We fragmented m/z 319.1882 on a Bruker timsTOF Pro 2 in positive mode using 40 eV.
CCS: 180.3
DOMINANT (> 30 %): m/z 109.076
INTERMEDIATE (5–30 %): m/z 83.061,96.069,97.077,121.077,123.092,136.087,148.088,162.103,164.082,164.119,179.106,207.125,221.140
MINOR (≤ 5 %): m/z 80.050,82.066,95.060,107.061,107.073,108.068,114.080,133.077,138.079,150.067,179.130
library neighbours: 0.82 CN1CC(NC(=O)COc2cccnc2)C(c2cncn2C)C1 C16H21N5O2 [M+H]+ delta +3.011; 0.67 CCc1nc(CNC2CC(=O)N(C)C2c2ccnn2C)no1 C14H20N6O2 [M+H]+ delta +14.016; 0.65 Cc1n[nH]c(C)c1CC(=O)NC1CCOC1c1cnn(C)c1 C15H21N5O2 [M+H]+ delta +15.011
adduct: [M+H]+
formula: C15H22N6O2
smiles: CN1CC(NC(=O)COc2cnn(C)c2)C(c2cncn2C)C1
